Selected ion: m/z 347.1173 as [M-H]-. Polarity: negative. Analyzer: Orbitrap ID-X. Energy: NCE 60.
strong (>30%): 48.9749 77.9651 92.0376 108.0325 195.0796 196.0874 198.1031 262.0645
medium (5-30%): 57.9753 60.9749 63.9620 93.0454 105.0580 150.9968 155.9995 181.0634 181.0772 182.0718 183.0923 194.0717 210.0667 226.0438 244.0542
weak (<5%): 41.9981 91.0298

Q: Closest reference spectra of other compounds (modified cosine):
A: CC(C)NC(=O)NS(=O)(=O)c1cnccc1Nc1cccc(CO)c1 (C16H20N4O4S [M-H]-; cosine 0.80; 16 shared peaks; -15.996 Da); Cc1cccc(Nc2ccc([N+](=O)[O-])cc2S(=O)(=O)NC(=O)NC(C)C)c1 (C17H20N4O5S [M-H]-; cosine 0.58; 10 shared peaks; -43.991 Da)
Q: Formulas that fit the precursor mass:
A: C13H26F2O4S2 (+1.5 ppm), C17H21N2O4P (+2.0 ppm), C16H20N4O3S (-3.0 ppm), C17H26Cl2O3 (-3.8 ppm), C12H16N10OS (+4.7 ppm); 43 CHNOPSFCl formulas within 5 ppm
Q: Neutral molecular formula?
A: C16H20N4O3S
Q: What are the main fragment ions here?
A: 262.0645 C12H12N3O2S-; 77.9651 NO2S-; 48.9749 HOS-
Q: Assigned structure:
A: Cc1cccc(Nc2ccncc2S(=O)(=O)NC(=O)NC(C)C)c1
Q: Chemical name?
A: Torasemide
